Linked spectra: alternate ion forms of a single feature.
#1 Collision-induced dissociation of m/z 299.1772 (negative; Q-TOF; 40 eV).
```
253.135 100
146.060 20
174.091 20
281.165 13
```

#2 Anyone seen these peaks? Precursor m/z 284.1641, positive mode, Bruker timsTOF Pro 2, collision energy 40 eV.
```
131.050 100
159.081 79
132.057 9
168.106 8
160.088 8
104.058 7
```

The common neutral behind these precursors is 300.1845 from 299.1772 as [M-H]-; 300.1834 from 284.1641 as [M+H-NH3]+.
{"formula": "C18H24N2O2", "fragments": "from the [M+H-NH3]+ precursor, 160.088 C11H12O+; 159.081 C11H11O+; 132.057 C9H8O+; 131.050 C9H7O+", "smiles": "C(=O)(NC1CCCC(C(N)=O)C1)c1ccc(C2CCC2)cc1"}
